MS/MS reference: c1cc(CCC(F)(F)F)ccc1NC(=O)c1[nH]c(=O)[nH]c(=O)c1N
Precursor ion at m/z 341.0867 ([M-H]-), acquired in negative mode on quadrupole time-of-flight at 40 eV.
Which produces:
Dominant, > 30 %: 83.025 [C3H3N2O-] 126.031 [C4H4N3O2-] 298.082 [C13H11F3N3O2-] | Intermediate, 5–30 %: 152.010 [C5H2N3O3-] 188.070 [C9H9F3N-] 227.080 296.065 [C13H9F3N3O2-] | Minor, ≤ 5 %: 81.993 98.036 [C3H4N3O-] 108.021 109.005 143.061 174.036 [C10H5FNO-] 213.063 214.048 [C10H7F3NO-] 243.076 255.075 271.070
Collision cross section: 177.4
